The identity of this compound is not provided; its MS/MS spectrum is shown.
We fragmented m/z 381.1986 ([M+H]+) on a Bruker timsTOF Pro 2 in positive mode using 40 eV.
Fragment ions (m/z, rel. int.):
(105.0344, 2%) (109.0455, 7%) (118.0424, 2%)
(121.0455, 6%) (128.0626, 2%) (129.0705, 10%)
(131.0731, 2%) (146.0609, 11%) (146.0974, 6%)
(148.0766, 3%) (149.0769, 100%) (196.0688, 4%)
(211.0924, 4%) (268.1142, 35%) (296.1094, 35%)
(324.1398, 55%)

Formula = C23H25FN2O2
Smiles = CN(Cc1ccc(C(=O)NC2CC2)cc1)C(=O)C1(c2cccc(F)c2)CCC1
